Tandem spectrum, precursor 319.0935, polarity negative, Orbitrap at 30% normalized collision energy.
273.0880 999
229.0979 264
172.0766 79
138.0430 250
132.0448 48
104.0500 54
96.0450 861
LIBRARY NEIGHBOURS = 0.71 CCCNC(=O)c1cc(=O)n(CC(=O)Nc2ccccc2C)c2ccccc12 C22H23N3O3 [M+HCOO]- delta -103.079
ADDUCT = [M+HCOO]-
NEUTRAL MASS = 274.0954
FORMULA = C14H14N2O4
PRECURSOR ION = C15H15N2O6-
FRAGMENTS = 273.0880 C14H13N2O4-, 229.0979 C13H13N2O2-, 138.0430 C6H6N2O2-, 104.0500 C7H6N-, 96.0450 C5H6NO-
GROUPS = carboxylic acid, amide, benzene ring
SMILES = Cc1noc(C)c1C(=O)NCc1cccc(C(=O)O)c1
